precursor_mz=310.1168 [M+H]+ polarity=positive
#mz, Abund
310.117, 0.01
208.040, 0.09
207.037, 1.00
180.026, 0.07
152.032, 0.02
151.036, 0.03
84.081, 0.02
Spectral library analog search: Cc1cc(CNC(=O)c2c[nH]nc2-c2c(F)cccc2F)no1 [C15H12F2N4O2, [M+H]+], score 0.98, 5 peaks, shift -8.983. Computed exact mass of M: 309.1089. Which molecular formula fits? C15H14F3N3O. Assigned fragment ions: 207.037 C10H5F2N2O+. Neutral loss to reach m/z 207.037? C5H10FN. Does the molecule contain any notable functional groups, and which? amide; benzene ring; pyrrolidine; pyrazole; aryl fluoride. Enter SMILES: c1(-c2c(F)cccc2F)n[nH]cc1C(=O)N1CCCC1CF. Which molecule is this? 3-(2,6-difluorophenyl)-4-[2-(fluoromethyl)pyrrolidine-1-carbonyl]-1H-pyrazole. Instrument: Bruker timsTOF Pro 2. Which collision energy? 40 eV. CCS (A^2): 162.6.
